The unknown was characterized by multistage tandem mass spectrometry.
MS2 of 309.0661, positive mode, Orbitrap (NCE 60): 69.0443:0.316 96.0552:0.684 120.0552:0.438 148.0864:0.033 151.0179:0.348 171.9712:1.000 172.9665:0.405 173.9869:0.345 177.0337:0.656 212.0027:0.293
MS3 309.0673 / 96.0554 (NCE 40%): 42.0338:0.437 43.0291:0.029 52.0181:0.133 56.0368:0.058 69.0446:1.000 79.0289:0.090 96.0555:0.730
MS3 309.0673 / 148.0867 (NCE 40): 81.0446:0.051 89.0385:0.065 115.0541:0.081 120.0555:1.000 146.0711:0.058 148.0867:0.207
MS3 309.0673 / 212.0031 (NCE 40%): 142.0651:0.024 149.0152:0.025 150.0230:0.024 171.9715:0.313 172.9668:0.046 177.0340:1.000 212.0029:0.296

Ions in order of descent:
C14H15Cl2N4+, minus C10H9Cl2N gives C4H6N3+
C14H15Cl2N4+, minus C6H5Cl2N gives C8H10N3+
C14H15Cl2N4+, minus C4H7N3 gives C10H8Cl2N+
Adduct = [M+H]+
Formula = C14H14Cl2N4
Smiles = Clc1ccc(N2CCC(Nc3cnccn3)C2)cc1Cl
